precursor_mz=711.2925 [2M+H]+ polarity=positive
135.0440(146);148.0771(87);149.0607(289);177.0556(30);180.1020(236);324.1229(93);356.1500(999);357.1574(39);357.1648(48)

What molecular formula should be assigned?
C20H21NO5
Resolved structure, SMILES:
c1cc2c(cc1CCC(=O)N(C)Cc1ccc(C(=O)OC)cc1)OCO2
Instrument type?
Bruker timsTOF Pro 2
CE:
stepped 20/40/60 eV
CCS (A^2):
263.6
